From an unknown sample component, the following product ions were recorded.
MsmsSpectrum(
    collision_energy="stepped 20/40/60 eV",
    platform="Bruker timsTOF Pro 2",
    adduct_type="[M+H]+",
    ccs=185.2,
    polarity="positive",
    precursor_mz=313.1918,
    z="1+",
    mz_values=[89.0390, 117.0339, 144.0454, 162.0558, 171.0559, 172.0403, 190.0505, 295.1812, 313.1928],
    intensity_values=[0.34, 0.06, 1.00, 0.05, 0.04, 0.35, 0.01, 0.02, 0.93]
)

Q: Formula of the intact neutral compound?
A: C19H24N2O2
Q: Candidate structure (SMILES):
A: O=C(NCCCC1CCCCC1)c1cc2ccccc2c(=O)[nH]1
